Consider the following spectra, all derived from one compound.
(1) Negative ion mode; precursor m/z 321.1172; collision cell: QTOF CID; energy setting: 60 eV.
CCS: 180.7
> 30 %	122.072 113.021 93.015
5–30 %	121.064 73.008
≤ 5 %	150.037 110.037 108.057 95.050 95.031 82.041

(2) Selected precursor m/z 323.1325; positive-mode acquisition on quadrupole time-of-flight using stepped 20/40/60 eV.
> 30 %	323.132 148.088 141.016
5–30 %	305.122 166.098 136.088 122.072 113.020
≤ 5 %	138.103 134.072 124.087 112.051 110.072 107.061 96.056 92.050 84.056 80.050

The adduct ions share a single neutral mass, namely 322.1245 from 321.1172 as [M-H]-; 322.1252 from 323.1325 as [M+H]+.
FORMULA: C15H16F2N4O2
FRAGMENTS: from the [M+H]+ precursor, 305.122 C15H15F2N4O+; 141.016 C7H3F2O+; 122.072 C6H8N3+; 113.020 C6H3F2+; 112.051 C4H6N3O+
SMILES: Cc1n[nH]c(C2CCC(CNC(=O)c3cccc(F)c3F)O2)n1
